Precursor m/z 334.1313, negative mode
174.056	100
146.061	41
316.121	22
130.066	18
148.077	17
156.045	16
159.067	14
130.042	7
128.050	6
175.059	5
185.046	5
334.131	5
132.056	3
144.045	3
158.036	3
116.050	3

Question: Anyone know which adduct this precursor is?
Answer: [M-H]-
Question: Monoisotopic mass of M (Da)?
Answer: 335.1382
Question: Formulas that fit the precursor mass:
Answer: C18H17N5O2 (+1.0 ppm), C15H18FN5O3 (-2.4 ppm), C13H17F4N5O (+4.9 ppm), C10H21F4N5OS (-5.1 ppm); 49 CHNOPSFCl formulas within 10 ppm
Question: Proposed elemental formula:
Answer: C18H17N5O2
Question: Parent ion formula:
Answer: C18H16N5O2-
Question: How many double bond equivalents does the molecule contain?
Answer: 13
Question: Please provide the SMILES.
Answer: c12ccccc1C(NC(=O)Nc1cnn(-c3ccccn3)c1)C(O)C2
Question: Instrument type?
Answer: Bruker timsTOF Pro 2
Question: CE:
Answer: stepped 20/40/60 eV
Question: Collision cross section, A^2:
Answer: 186.7
